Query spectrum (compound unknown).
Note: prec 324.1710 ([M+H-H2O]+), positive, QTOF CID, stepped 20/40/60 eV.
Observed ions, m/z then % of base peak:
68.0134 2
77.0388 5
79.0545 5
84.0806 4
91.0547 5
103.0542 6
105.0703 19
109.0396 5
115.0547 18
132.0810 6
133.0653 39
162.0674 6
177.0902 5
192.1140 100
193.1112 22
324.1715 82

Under [M+H-H2O]+, neutral M equals 324.1710 + 17.0033 = 341.1743 Da.
We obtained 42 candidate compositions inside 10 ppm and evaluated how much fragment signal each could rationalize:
C19H23N3O3 +1.0 ppm, 100%
C16H24FN3O4 -2.3 ppm, 100%
C16H27N3O3S -8.9 ppm, 100%
Fragment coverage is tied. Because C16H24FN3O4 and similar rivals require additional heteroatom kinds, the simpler C19H23N3O3 is chosen (+1.0 ppm; RDBE 10).
How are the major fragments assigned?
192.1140 C10H14N3O+, loss of C9H8O
162.0674 C8H8N3O+, loss of C11H14O
133.0653 C9H9O+, loss of C10H13N3O
132.0810 C9H10N+, loss of C10H12N2O2
115.0547 C9H7+, loss of C10H15N3O2
109.0396 C5H5N2O+, loss of C14H17NO
105.0703 C8H9+, loss of C11H13N3O2
103.0542 C8H7+, loss of C11H15N3O2
77.0388 C6H5+, loss of C13H17N3O2; phenyl
With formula C19H23N3O3, the structure that explains the spectrum is Cc1nc(C(C)(C)C)[nH]c(=O)c1C(=O)NC1c2ccccc2CC1O.
